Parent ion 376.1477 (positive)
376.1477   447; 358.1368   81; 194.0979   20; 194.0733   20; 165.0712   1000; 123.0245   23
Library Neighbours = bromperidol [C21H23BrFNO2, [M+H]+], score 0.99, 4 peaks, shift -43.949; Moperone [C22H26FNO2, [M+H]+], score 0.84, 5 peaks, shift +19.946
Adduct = [M+H]+
Neutral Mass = 375.1401
Candidate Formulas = C21H23ClFNO2 (+0.8 ppm), C14H25N5O3S2 (+1.4 ppm), C23H22NO2P (+4.3 ppm), C13H22ClN7O4 (-4.7 ppm); 51 CHNOPSFCl formulas within 5 ppm
Formula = C21H23ClFNO2
Rdbe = 10
Class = Carbonyl compounds
Name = haloperidol
Smiles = O=C(CCCN1CCC(O)(c2ccc(Cl)cc2)CC1)c1ccc(F)cc1
Instrument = Orbitrap ID-X
Collision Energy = NCE 20%
